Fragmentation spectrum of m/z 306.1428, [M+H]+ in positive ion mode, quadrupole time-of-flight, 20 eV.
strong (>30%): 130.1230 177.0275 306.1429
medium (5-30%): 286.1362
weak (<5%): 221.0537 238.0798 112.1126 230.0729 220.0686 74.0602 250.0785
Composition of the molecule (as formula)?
C13H18F3N3O2
Assign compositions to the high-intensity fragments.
286.1362 C13H18F2N3O2+; 238.0798 C8H11F3N3O2+; 221.0537 C8H8F3N2O2+; 177.0275 C6H4F3N2O+; 130.1230 C7H16NO+
Proposed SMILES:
CCCC1CN(C(=O)c2c(C(F)(F)F)n[nH]c2C)CCO1
